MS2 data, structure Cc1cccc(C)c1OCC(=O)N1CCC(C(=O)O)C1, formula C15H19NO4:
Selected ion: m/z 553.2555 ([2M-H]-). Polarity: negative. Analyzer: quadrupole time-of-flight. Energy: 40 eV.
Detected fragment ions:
276.124 ... 1.00 <C15H18NO4->
232.134 ... 0.09 <C14H18NO2->
178.088 ... 0.13 <C10H12NO2->
174.129 ... 0.04 <C12H16N->
121.066 ... 0.12 <C8H9O->
114.056 ... 0.06 <C5H8NO2->
